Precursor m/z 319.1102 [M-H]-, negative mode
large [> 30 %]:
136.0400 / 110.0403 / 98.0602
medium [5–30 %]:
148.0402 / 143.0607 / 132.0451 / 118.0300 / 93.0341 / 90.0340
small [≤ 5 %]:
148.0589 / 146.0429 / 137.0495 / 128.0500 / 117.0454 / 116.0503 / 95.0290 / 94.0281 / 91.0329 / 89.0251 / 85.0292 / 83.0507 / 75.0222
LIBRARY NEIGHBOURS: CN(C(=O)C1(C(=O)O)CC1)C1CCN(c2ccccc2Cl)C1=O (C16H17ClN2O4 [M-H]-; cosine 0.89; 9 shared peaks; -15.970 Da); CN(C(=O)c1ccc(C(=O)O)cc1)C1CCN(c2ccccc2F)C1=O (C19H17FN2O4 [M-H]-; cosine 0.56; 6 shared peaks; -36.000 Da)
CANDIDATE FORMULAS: C16H17FN2O4 (+0.8 ppm), C13H22Cl2N4O (+1.3 ppm), C9H23ClFN4O3P (-1.7 ppm), C19H16N2O3 (+4.3 ppm); 59 CHNOPSFCl formulas within 10 ppm
FORMULA: C16H17FN2O4
PRECURSOR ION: C16H16FN2O4-
SMILES: CN(C(=O)C1(C(=O)O)CC1)C1CCN(c2ccccc2F)C1=O
NAME: 1-{[1-(2-fluorophenyl)-2-oxopyrrolidin-3-yl](methyl)carbamoyl}cyclopropane-1-carboxylic acid
INSTRUMENT: Bruker timsTOF Pro 2
COLLISION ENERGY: 60 eV
CCS: 188.8
